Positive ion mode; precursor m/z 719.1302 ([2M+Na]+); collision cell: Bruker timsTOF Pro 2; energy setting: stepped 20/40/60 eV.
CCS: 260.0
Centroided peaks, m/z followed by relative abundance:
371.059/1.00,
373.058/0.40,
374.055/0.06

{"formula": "C17H17ClN2O2S"}
